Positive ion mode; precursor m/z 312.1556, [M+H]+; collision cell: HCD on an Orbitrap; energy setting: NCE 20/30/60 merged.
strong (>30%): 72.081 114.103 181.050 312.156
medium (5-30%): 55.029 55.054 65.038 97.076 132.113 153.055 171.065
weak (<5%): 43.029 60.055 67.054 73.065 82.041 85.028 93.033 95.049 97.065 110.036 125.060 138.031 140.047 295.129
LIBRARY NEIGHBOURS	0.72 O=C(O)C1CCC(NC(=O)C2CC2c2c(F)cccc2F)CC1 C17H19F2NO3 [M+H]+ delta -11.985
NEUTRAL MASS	311.1481
CANDIDATE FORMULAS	C14H21N3O5 (+0.7 ppm), C12H23F2N3O2S (+1.3 ppm), C9H22ClN7O3 (+3.4 ppm); 14 CHNOPSFCl formulas within 5 ppm
FORMULA	C14H21N3O5
FRAGMENTS	181.050 C9H9O4+, 153.055 C8H9O3+, 132.113 C5H14N3O+, 114.103 C5H12N3+, 97.076 C5H9N2+
CLASS	Benzenoids > Benzene and substituted derivatives > Benzoic acids and derivatives
SMILES	NC(N)=NCCCCOC(=O)c1cc(OC)c(O)c(OC)c1
NAME	Leonurine
REPORTED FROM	Leonurus sibiricus
